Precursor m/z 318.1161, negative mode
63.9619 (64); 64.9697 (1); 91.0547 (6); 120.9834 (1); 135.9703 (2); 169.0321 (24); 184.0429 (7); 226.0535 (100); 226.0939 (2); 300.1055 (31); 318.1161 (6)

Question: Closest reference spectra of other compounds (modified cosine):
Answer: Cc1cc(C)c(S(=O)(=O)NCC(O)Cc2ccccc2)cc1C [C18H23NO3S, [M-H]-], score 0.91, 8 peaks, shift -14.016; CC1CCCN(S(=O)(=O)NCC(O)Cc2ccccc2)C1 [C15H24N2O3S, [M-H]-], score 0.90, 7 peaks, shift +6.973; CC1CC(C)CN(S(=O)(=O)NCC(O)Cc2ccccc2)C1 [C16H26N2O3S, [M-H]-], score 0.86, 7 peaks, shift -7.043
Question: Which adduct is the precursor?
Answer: [M-H]-
Question: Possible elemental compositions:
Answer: C14H19F2NO5 (+0.8 ppm), C15H23F2NS2 (-1.9 ppm), C17H21NO3S (-2.6 ppm), C9H20ClF2N5O3 (+3.5 ppm), C17H18FNO4 (+4.4 ppm); 21 CHNOPSFCl formulas within 5 ppm
Question: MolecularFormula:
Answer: C17H21NO3S
Question: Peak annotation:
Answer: 300.1055 C17H18NO2S-, 226.0535 C10H12NO3S-, 63.9619 O2S-
Question: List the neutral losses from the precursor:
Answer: H2O (water) to 300.1055, C7H8 (toluene) to 226.0535
Question: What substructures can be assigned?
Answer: alcohol; sulfonamide; benzene ring
Question: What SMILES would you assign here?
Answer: Cc1cccc(CS(=O)(=O)NCC(O)Cc2ccccc2)c1
Question: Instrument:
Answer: Orbitrap ID-X
Question: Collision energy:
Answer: 30% (normalized)
